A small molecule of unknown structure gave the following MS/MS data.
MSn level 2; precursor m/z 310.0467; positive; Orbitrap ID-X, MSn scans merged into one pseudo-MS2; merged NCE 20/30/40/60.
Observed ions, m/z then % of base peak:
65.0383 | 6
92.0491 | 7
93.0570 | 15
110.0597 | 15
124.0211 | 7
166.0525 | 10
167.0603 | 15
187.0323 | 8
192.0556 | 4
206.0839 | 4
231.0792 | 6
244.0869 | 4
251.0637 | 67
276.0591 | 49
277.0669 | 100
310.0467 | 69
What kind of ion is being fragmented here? [M+H]+. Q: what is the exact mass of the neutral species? 309.0394. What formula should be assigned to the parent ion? C16H12N3S2+. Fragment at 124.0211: C6H6NS+. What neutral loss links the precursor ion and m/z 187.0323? C6H5NS. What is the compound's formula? C16H11N3S2. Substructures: nitrile, thioether, pyridine, thiophene. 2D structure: N#Cc1ccc(-c2cccs2)nc1SCc1ccccn1.
